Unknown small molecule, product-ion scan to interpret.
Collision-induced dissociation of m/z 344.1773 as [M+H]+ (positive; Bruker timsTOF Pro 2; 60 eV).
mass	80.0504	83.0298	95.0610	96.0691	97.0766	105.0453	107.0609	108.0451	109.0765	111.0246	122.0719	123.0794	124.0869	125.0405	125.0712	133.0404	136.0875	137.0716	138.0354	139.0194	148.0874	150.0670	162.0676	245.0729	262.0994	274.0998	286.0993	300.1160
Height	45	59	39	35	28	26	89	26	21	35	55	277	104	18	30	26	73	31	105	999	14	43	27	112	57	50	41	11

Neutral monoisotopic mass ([M+H]+): 344.1773 - 1.0073 = 343.1700 Da
Formula: C19H22FN3O2, +1.2 ppm, RDBE 10 (one of 41 candidates at 10 ppm).
Working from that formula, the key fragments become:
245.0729 C13H10FN2O2+, loss of C6H13N
139.0194 C7H4FO2+, loss of C12H19N3
138.0354 C7H5FNO+, loss of C12H18N2O
136.0875 C7H10N3+, loss of C12H13FO2
107.0609 C6H7N2+, loss of C13H16FNO2
Parts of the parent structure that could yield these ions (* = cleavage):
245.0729 *c1ncc(NC(=O)c2ccc(O)cc2F)cc1C
139.0194 *C(=O)c1ccc(O)cc1F
138.0354 *NC(=O)c1ccc(*)cc1F
107.0609 *Nc1cnc(*)c(C)c1
This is 2-fluoro-4-hydroxy-N-[5-methyl-6-(2-methylpiperidin-1-yl)pyridin-3-yl]benzamide (C19H22FN3O2): n1cc(NC(=O)c2ccc(O)cc2F)cc(C)c1N1CCCCC1C
Stereochemistry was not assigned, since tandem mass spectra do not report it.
